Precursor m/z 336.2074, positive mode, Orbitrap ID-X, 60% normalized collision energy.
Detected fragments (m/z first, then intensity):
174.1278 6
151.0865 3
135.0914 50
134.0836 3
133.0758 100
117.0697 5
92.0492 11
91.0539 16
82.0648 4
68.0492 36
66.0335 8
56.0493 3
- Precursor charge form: [M+H]+
- What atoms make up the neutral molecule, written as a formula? C21H25N3O
- Assign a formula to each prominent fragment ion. 135.0914 C8H11N2+; 133.0758 C8H9N2+; 68.0492 C4H6N+
- Neutral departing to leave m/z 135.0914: C13H15NO
- Signature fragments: 91.0539 = benzyl/tropylium
- Functional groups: amide, benzene ring, piperidine, pyrimidine
- Can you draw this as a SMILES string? Cc1cc(C(=O)N2CCC(Cc3ccccc3)CC2)nc(C2CC2)n1
